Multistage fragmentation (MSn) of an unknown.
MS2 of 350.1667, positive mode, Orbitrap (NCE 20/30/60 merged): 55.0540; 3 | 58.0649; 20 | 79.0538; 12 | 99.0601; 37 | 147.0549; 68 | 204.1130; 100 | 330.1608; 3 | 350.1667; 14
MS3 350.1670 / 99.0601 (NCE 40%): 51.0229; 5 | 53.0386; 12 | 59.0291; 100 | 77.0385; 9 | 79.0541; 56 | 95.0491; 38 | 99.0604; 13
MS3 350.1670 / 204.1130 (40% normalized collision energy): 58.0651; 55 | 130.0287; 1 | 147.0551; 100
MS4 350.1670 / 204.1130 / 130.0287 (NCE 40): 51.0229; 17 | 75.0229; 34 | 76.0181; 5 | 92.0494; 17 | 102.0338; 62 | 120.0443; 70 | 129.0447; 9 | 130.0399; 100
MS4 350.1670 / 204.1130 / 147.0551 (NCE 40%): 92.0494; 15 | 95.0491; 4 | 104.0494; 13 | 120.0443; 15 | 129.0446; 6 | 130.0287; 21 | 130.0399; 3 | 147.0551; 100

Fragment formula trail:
C18H22F2N3O2+, minus C12H14FN3O2 gives C6H8F+
C18H22F2N3O2+, minus C7H8F2O gives C11H14N3O+, minus C3H10N2 gives C8H4NO+
C18H22F2N3O2+, minus C7H8F2O gives C11H14N3O+, minus C3H7N gives C8H7N2O+
adduct: [M+H]+
formula: C18H21F2N3O2
smiles: CCN(Cc1nc2ccccc2c(=O)[nH]1)C(=O)C1CCC(F)(F)CC1
